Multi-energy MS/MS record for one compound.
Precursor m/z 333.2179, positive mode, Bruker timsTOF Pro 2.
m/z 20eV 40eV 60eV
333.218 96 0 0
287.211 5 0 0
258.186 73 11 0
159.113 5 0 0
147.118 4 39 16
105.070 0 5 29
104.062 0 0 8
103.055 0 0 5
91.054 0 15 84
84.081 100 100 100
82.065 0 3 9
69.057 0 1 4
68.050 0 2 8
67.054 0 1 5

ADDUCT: [M+H]+
FRAGMENTS: 258.186 C17H24NO+, 147.118 C11H15+, 105.070 C8H9+, 91.054 C7H7+, 84.081 C5H10N+
FORMULA: C19H28N2O3
SMILES: CCCCc1ccc(CC(=O)N2CCC(C)(NCC(=O)O)C2)cc1
